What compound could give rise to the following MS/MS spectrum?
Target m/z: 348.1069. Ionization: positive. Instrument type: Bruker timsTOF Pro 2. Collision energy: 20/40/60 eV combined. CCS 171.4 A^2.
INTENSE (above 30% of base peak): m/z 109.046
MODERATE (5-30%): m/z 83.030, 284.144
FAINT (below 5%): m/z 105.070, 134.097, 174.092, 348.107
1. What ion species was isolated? [M+H]+
2. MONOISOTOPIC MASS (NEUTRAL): 347.0991
3. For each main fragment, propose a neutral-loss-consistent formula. 134.097 C9H12N+, 109.046 C7H6F+
4. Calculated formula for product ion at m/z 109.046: C7H6F+
5. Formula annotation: C18H18FNO3S
6. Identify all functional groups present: amide, sulfone, benzene ring, aryl fluoride
7. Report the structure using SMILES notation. C1c2ccccc2CCN1C(=O)CS(=O)(=O)Cc1ccc(F)cc1
